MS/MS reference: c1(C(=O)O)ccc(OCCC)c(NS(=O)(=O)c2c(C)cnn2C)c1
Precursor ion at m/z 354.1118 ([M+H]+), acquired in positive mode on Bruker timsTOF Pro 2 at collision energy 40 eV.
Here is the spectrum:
30-100%: m/z 153.0426, 152.0350, 124.0400
5-30%: m/z 197.9859, 194.0818, 136.0404, 135.0319, 134.0247, 107.0368, 107.0133, 106.0295, 97.0767, 96.0448
0-5%: m/z 195.0889, 161.0386, 159.0230
CCS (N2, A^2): 179.3
